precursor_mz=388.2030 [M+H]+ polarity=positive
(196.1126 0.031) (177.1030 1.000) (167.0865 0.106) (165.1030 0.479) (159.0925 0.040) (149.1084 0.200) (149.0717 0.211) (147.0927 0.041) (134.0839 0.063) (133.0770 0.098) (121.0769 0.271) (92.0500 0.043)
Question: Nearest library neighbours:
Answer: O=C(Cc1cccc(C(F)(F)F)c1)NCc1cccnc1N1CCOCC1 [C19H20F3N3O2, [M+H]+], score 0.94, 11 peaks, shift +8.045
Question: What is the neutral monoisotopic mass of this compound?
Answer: 387.1947
Question: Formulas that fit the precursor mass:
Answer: C24H25N3O2 (+2.7 ppm), C14H31F2N5OS2 (+4.9 ppm), C14H31FN3O6P (+5.9 ppm), C17H30N3O5P (+8.8 ppm), C20H21N9 (+9.6 ppm); 71 CHNOPSFCl formulas within 10 ppm
Question: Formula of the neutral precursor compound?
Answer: C24H25N3O2
Question: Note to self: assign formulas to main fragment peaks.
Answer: 177.1030 C10H13N2O+, 165.1030 C9H13N2O+, 121.0769 C7H9N2+
Question: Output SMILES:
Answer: O=C(Cc1ccc(-c2ccccc2)cc1)NCc1cccnc1N1CCOCC1
Question: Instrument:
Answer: Bruker timsTOF Pro 2
Question: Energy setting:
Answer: 40 eV
Question: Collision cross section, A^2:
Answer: 198.9
